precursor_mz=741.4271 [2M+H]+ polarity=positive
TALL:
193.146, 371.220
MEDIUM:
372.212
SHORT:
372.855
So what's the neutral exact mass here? 370.2117
Provide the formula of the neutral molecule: C19H26N6O2
Main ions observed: 371.220 C19H27N6O2+, 193.146 C10H17N4+
How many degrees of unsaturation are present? 10
In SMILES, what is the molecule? CCc1nc(C2CCN(CC(=O)Nc3ccc(NC(C)=O)cc3)CC2)n[nH]1
MS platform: Bruker timsTOF Pro 2
Collision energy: stepped 20/40/60 eV
CCS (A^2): 277.7
